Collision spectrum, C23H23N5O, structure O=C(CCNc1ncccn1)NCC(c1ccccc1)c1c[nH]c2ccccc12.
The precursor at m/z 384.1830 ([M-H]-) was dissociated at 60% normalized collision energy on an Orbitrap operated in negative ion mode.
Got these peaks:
218.0960 76 C16H12N-
206.0956 91 C15H12N-
205.0880 140 C15H11N-
147.0668 39 C7H7N4-
128.0495 146 C9H6N-
94.0402 999 C4H4N3-
70.0290 50 C3H4NO-
58.0291 535 C2H4NO-
41.9979 170 CNO-
